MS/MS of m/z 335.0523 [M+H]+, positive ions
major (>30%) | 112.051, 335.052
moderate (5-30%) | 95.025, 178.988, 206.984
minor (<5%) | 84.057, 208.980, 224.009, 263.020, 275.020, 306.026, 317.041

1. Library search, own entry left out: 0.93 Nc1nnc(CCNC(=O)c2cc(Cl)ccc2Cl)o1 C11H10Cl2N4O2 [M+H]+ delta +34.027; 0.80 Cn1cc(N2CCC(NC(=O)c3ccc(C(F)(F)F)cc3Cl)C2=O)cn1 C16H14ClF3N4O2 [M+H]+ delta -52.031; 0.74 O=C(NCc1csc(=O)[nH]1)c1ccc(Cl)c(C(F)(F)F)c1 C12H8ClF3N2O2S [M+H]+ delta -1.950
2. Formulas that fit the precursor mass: C12H10ClF3N4O2 (+1.8 ppm), C9H16FO10P (-4.5 ppm), C14H9F2N4O2P (+5.7 ppm), C8H19N2O6PS2 (+8.4 ppm); 112 CHNOPSFCl formulas within 10 ppm
3. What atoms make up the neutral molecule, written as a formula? C12H10ClF3N4O2
4. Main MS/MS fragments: 317.041 C12H9ClF3N4O+, 206.984 C8H3ClF3O+, 178.988 C7H3ClF3+, 84.057 C3H6N3+
5. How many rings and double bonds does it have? 8
6. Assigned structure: Nc1nnc(CCNC(=O)c2cc(Cl)cc(C(F)(F)F)c2)o1
7. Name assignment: N-[2-(5-amino-1,3,4-oxadiazol-2-yl)ethyl]-3-chloro-5-(trifluoromethyl)benzamide
8. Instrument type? Bruker timsTOF Pro 2
9. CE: 20/40/60 eV combined
10. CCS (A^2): 176.4
